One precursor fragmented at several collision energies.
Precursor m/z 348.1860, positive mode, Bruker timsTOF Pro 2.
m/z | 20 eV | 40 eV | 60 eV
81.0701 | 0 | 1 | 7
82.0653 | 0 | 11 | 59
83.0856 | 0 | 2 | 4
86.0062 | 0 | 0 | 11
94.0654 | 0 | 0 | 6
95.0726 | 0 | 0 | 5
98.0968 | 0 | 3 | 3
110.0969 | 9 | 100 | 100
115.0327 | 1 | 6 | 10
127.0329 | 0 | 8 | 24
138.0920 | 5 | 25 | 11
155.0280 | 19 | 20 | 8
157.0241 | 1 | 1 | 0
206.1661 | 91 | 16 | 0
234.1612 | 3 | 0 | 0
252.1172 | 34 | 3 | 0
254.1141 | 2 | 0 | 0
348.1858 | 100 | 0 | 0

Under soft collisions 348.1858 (C17H26N5OS+) leads; under hard collisions 110.0969 (C7H12N+) leads.
{"adduct": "[M+H]+", "formula": "C17H25N5OS", "smiles": "Cc1cc(C)n(CC2CCCCN2CC(=O)N(C)c2nccs2)n1"}
